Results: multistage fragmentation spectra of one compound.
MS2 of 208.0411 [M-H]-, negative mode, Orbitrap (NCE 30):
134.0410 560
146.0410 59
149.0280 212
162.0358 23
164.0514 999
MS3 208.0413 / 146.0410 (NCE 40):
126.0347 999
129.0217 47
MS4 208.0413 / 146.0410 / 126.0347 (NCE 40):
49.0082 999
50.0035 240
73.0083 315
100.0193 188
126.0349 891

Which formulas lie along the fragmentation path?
C10H7FNO3-, minus CH2O3 gives C9H5FN-, minus FH gives C9H4N-
formula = C10H8FNO3
smiles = O=C(O)CN1C(=O)Cc2cc(F)ccc21
